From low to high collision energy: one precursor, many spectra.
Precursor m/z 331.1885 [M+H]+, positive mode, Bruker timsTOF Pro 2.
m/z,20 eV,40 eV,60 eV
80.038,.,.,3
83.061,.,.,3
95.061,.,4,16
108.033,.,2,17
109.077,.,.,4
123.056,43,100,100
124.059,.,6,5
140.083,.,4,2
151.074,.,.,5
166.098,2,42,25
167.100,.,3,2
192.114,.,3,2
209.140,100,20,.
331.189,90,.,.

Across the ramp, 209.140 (C10H17N4O+) is the base peak at the low end and 123.056 (C6H7N2O+) at the high end.
formula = C16H22N6O2
smiles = c1(CC)[nH]ncc1C(=O)N1CCN(c2nc(C)cc(OC)n2)CC1
name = 2-[4-(5-ethyl-1H-pyrazole-4-carbonyl)piperazin-1-yl]-4-methoxy-6-methylpyrimidine
